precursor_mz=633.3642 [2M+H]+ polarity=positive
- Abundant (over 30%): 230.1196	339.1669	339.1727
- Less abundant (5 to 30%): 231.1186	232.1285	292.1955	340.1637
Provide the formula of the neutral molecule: C18H24N2O3. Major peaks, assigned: 230.1196 C14H16NO2+. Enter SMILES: Cc1cccc(C(=O)N2CCCCC2C(=O)N2CCOCC2)c1. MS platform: Bruker timsTOF Pro 2. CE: 20 eV. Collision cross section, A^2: 249.5.
